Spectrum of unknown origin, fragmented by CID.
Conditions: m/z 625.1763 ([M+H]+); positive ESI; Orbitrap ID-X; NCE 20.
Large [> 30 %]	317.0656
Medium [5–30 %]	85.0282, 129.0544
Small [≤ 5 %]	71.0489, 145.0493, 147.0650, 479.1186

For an [M+H]+ ion, the uncharged species has mass 625.1763 - 1.0073 = 624.1690 Da.
5 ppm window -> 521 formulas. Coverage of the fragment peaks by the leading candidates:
C30H29FN4O8S 0.0 ppm, 100%
C28H32O16 0.0 ppm, 100%
C24H28F4N4O11 -0.1 ppm, 100%
Candidate C28H32O16 preferred (0.0 ppm, RDBE 13); candidates such as C24H28F4N4O11 achieve the same coverage only with more heteroatom kinds.
Fragment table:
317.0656 C16H13O7+, loss of C12H20O9
129.0544 C6H9O3+, loss of C22H24O13
85.0282 C4H5O2+, loss of C24H28O14
71.0489 C4H7O+, loss of C24H26O15
Possible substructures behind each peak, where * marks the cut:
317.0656 *Oc1c(-c2ccc(O)c(OC)c2)oc2cc(O)cc(O)c2c1=O
85.0282 *C(C)C(O)C(*)O
Match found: C28H32O16 / COc1cc(-c2oc3cc(O)cc(O)c3c(=O)c2OC2OC(COC3OC(C)C(O)C(O)C3O)C(O)C(O)C2O)ccc1O
From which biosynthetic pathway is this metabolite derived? Shikimates and Phenylpropanoids > Flavonoids
